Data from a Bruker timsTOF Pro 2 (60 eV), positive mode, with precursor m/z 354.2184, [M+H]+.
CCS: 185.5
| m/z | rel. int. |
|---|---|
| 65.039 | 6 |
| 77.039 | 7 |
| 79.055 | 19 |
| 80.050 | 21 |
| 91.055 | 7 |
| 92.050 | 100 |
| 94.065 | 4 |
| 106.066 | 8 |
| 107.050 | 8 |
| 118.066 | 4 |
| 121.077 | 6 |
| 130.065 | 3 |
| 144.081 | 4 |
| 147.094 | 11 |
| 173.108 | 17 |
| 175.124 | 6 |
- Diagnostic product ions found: 91.055 = benzyl/tropylium; 77.039 = phenyl
- What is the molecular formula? C21H27N3O2
- DBE: 10
- What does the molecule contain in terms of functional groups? amide; tertiary amine; benzene ring; pyridine; piperidine
- Name: 2-ethoxy-2-phenyl-N-{1-[(pyridin-4-yl)methyl]piperidin-4-yl}acetamide
- Putative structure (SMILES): CCOC(C(=O)NC1CCN(Cc2ccncc2)CC1)c1ccccc1
